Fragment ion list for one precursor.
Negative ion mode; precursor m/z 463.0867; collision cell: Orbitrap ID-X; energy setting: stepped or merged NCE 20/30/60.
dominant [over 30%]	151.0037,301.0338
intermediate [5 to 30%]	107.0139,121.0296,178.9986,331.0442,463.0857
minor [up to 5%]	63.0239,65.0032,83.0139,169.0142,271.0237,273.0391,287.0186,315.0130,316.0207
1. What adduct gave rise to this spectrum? [M-H]-
2. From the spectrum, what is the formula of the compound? C21H20O12
3. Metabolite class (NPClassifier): Shikimates and Phenylpropanoids / Flavonoids / Flavonols
4. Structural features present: phenol, alcohol, glycoside, benzene ring
5. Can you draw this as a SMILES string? O=c1c(O)c(-c2ccc(O)c(OC3OC(CO)C(O)C(O)C3O)c2)oc2cc(O)cc(O)c12
6. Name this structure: quercetin-3'-glucoside
